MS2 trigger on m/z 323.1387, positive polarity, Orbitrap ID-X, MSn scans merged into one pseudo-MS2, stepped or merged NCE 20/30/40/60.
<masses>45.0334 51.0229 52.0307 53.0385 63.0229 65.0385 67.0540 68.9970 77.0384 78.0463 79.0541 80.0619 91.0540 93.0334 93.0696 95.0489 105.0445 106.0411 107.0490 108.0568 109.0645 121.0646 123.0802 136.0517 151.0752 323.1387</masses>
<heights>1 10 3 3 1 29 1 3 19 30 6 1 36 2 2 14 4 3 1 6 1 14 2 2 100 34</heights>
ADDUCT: [M+H]+
NEUTRAL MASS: 322.1317
FORMULA: C19H18N2O3
